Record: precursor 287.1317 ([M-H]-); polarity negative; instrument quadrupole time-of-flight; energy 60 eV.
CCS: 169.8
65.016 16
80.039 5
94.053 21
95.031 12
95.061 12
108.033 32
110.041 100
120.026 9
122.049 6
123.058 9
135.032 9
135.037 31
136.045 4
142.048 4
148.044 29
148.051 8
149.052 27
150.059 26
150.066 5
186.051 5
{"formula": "C15H17FN4O", "precursor_ion": "C15H16FN4O-", "fragments": "150.059 C8H7FN2-; 149.052 C8H6FN2-; 148.044 C8H5FN2-; 135.037 C7H4FN2-; 110.041 C6H5FN-; 108.033 C5H4N2O-; 95.061 C5H7N2-; 94.053 C5H6N2-", "smiles": "CCc1nc(C(=O)N2CCN(C)c3cc(F)ccc32)c[nH]1"}
